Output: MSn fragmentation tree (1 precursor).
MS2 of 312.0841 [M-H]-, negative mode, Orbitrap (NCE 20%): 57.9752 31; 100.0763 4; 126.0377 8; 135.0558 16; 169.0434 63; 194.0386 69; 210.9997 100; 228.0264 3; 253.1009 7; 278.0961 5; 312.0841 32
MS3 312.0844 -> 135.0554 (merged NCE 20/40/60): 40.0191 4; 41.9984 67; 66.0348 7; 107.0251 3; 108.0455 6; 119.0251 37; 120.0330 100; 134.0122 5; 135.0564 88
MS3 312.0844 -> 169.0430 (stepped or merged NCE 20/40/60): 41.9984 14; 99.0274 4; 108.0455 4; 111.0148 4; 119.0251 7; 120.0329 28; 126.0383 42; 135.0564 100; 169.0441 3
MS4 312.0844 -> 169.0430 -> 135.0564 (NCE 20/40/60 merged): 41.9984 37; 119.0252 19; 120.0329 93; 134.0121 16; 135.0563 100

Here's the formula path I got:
C13H18N3O2S2- -(C6H9NOS)-> C7H9N2OS- -(H2S)-> C7H7N2O-
- Based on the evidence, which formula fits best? C13H19N3O2S2
- Inferred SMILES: Cc1sc(NC(=S)NC(=O)CC(C)C)c(C(N)=O)c1C
